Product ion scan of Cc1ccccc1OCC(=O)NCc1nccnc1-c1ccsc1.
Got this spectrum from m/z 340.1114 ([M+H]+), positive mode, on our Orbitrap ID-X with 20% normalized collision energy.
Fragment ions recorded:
mz:121.0648 ab:2 = C8H9O+;
mz:175.0324 ab:90 = C9H7N2S+;
mz:192.0589 ab:4 = C9H10N3S+;
mz:204.0590 ab:10 = C10H10N3S+;
mz:232.0540 ab:26 = C11H10N3OS+;
mz:233.0617 ab:2;
mz:322.1008 ab:6 = C18H16N3OS+;
mz:340.1110 ab:100 = C18H18N3O2S+
